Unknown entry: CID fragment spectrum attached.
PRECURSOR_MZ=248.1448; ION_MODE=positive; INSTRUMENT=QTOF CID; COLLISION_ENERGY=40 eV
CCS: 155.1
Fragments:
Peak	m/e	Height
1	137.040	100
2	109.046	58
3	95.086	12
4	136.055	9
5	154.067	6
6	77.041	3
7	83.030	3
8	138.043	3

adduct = [M+H-NH3]+
neutral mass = 264.1638
precursor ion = C15H19FNO+
fragments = 154.067 C8H9FNO+, 137.040 C8H6FO+, 136.055 C8H7FN+, 109.046 C7H6F+, 95.086 C7H11+
diagnostic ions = 109.046 = fluorobenzyl
formula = C15H21FN2O
rdbe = 6
groups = amide; primary amine; benzene ring; aryl fluoride
smiles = Cc1cc(F)ccc1C(=O)NC(CN)C1CCCC1
